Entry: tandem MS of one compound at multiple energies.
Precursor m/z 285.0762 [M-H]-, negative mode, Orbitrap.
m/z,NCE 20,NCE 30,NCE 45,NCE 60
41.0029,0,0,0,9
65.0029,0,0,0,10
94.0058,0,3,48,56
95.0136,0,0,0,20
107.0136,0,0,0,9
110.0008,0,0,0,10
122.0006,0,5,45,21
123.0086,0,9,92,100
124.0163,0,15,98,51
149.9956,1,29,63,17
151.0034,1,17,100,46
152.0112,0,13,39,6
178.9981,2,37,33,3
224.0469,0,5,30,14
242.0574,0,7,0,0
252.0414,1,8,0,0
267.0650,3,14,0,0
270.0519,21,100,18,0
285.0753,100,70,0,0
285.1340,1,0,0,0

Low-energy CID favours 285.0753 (C16H13O5-), whereas high-energy CID favours 123.0086 (C6H3O3-).
fragments	270.0519 C15H10O5-, 267.0650 C16H11O4-, 224.0469 C14H8O3-, 178.9981 C8H3O5-, 152.0112 C7H4O4-, 151.0034 C7H3O4-, 149.9956 C7H2O4-, 124.0163 C6H4O3-
formula	C16H14O5
class	O-methylated flavonoids
np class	Shikimates and Phenylpropanoids; Flavonoids
smiles	COc1cc2c(cc1O)OC(c1ccccc1)C(O)C2=O
name	7-Hydroxy-6-methoxydihydroflavonol
